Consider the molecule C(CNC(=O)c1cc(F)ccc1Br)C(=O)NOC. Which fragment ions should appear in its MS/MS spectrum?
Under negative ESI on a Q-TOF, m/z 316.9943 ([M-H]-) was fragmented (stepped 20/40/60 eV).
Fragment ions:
strong (>30%): 78.9200 [Br-] 316.9943 [C11H11BrFN2O3-]
medium (5-30%): 143.0460 [C5H7N2O3-] 215.9462 [C7H4BrFNO-]
